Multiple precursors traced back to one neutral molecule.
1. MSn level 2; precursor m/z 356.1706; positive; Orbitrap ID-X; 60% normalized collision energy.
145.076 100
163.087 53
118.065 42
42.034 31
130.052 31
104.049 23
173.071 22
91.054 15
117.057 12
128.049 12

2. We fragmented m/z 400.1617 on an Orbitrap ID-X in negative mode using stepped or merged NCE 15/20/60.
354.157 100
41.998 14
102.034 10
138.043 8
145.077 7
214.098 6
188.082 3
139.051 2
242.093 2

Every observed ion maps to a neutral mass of 355.1633 from 356.1706 as [M+H]+; 355.1635 from 400.1617 as [M+HCOO]-.
1. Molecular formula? C18H21N5O3
2. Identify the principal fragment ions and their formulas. from the [M+HCOO]- precursor, 354.157 C18H20N5O3-, 214.098 C12H12N3O-, 145.077 C9H9N2-, 102.034 C7H4N-, 41.998 CNO-
3. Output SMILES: CN1C(=O)NC2(CCN(C(=O)c3cc(C#N)cc(N(C)C)c3)CC2)C1=O
